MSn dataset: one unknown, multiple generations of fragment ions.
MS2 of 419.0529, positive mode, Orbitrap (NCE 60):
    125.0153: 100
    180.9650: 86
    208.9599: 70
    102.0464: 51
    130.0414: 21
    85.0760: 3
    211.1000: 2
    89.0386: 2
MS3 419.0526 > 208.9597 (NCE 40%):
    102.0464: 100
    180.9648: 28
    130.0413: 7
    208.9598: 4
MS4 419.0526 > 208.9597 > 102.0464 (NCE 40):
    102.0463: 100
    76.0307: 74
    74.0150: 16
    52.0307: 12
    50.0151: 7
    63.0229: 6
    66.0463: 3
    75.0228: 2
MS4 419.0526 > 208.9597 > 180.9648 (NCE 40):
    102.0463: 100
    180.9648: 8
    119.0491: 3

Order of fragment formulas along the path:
C20H21BrClN2O+ -(C11H15ClN2)-> C9H6BrO+ -(CBrO)-> C8H6+
C20H21BrClN2O+ -(C11H15ClN2)-> C9H6BrO+ -(CO)-> C8H6Br+
1. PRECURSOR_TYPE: [M+H]+
2. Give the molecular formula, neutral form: C20H20BrClN2O
3. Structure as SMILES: O=C(C=Cc1ccc(Br)cc1)N1CCN(Cc2ccc(Cl)cc2)CC1
